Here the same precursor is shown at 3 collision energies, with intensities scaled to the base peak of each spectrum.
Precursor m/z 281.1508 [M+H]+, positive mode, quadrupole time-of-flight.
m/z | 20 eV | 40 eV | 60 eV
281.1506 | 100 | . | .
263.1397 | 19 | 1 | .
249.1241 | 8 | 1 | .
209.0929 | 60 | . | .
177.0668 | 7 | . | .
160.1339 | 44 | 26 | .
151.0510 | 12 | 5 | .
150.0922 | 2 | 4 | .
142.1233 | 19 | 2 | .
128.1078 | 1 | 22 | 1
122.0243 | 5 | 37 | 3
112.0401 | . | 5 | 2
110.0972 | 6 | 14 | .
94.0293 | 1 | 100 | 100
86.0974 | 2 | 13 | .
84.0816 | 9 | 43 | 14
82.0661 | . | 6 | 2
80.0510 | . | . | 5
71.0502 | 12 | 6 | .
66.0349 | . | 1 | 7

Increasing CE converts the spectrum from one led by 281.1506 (C14H21N2O4+) to one led by 94.0293 (C5H4NO+).
FRAGMENTS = 263.1397 C14H19N2O3+; 209.0929 C10H13N2O3+; 160.1339 C8H18NO2+; 151.0510 C7H7N2O2+; 142.1233 C8H16NO+; 128.1078 C7H14NO+; 122.0243 C6H4NO2+; 110.0972 C7H12N+
FORMULA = C14H20N2O4
NAME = 2-[6-(methoxymethyl)-2,2-dimethylmorpholine-4-carbonyl]pyridin-3-ol
SMILES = O1C(COC)CN(C(=O)c2ncccc2O)CC1(C)C
